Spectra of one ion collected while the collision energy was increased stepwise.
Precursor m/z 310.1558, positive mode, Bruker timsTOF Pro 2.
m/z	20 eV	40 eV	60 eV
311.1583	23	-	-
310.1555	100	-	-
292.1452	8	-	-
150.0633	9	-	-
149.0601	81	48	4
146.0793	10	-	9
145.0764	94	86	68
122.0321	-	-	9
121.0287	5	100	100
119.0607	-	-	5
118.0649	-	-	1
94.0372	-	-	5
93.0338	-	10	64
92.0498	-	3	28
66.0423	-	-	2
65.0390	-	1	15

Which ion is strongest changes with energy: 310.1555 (C18H20N3O2+) at the low end, 121.0287 (C7H5O2+) at the high end.
Which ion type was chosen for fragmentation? [M+H]+
Can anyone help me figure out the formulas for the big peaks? 149.0601 C9H9O2+; 145.0764 C9H9N2+; 121.0287 C7H5O2+; 93.0338 C6H5O+; 92.0498 C6H6N+; 65.0390 C5H5+
Elemental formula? C18H19N3O2
Putative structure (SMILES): CCOc1ccc(C(=O)NCCc2nc3ccccc3[nH]2)cc1
